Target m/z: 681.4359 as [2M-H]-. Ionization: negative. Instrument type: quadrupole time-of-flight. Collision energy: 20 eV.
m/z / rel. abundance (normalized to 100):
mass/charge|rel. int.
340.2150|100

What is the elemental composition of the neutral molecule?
C19H27N5O
Annotate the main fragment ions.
340.2150 C19H26N5O-
